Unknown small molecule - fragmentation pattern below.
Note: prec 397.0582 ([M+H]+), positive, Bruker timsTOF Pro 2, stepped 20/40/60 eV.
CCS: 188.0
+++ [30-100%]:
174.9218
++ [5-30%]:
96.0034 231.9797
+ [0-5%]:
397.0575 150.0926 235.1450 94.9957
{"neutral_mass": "396.0507", "fragments": "231.9797 C8H11BrNS+; 174.9218 C5H4BrS+; 96.0034 C5H4S+", "formula": "C17H21BrN2O2S", "rdbe": "8", "smiles": "CCOc1ccccc1NC(=O)C(C)N(C)Cc1ccc(Br)s1"}
